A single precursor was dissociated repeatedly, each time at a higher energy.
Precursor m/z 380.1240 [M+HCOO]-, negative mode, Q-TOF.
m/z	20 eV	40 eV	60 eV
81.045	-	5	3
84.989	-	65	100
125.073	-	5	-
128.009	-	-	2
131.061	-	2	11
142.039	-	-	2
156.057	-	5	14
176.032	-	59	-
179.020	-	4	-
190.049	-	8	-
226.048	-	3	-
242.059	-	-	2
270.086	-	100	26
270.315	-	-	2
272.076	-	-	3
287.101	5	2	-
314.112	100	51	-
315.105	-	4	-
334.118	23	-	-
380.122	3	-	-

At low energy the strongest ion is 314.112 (C14H15F3N3O2-), but at high energy 84.989 (CF3O-) outgrows it.
MS2 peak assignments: 334.118 C14H16F4N3O2-; 314.112 C14H15F3N3O2-; 270.086 C12H11F3N3O-; 176.032 C7H5F3NO-; 84.989 CF3O-
Based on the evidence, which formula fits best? C14H17F4N3O2
Q: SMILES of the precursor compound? O=C(NCCF)NC1CCN(c2cccc(OC(F)(F)F)c2)C1
